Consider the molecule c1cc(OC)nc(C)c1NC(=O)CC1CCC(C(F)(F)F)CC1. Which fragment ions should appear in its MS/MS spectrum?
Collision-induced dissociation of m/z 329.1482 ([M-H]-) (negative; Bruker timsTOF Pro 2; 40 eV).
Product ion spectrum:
large, 30-100%: m/z 149.0350 [C7H5N2O2-]
medium, 5-30%: m/z 121.0407 [C6H5N2O-] 122.0485 [C6H6N2O-] 314.1259 [C15H17F3N2O2-]
small, 0-5%: m/z 329.1498 [C16H20F3N2O2-]
CCS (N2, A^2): 180.1
